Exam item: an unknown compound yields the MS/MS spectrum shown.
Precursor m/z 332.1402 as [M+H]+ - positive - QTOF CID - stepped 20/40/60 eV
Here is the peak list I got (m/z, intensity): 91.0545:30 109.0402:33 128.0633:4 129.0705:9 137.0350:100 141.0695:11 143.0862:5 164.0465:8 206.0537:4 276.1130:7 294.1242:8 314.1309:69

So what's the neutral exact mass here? 331.1332
Which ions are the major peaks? 314.1309 C17H17FN3O2+, 141.0695 C11H9+, 137.0350 C6H5N2O2+, 109.0402 C5H5N2O+, 91.0545 C7H7+
Ion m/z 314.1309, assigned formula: C17H17FN3O2+
Proposed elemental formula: C17H18FN3O3
RDB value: 10
Functional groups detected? carboxylic acid; amide; benzene ring; pyrrolidine; pyrazole
Predicted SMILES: Cn1ncc(C(=O)O)c1C(=O)N1CC(F)C(Cc2ccccc2)C1
